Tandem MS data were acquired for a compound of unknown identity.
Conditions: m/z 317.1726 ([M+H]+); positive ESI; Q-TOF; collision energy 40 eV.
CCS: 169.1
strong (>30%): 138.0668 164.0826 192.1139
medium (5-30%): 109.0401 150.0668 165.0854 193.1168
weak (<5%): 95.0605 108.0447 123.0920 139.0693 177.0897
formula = C15H20N6O2
smiles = CNC(=O)c1ccn(C2CCCN(c3nccc(OC)n3)C2)n1
name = 1-[1-(4-methoxypyrimidin-2-yl)piperidin-3-yl]-N-methyl-1H-pyrazole-3-carboxamide
